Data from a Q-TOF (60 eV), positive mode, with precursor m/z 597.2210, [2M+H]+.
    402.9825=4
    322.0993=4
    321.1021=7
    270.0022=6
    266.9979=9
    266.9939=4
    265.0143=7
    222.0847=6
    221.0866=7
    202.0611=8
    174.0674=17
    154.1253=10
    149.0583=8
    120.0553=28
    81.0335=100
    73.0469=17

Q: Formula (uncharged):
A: C15H14N4O3
Q: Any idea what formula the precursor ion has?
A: C30H29N8O6+
Q: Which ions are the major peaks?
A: 202.0611 C10H8N3O2+, 174.0674 C9H8N3O+, 120.0553 C6H6N3+, 81.0335 C5H5O+
Q: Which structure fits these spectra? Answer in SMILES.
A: O=C(CCc1nc(-c2ccccn2)no1)NCc1ccco1
